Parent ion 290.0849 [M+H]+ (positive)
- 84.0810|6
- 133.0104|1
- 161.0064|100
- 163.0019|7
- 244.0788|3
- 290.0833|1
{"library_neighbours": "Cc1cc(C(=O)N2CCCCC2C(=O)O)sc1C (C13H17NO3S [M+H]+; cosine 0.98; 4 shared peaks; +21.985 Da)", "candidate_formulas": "C15H15NO3S (+1.2 ppm), C15H13ClFN3 (-2.0 ppm), C13H12FN5S (-7.3 ppm), C15H12FNO4 (+9.0 ppm), C8H15F3N3O3P (-9.3 ppm); 38 CHNOPSFCl formulas within 10 ppm", "formula": "C15H15NO3S", "smiles": "O=C(NC1(C(=O)O)CCCC1)c1ccc2sccc2c1", "instrument": "Bruker timsTOF Pro 2", "collision_energy": "20 eV", "ccs": "164.9"}
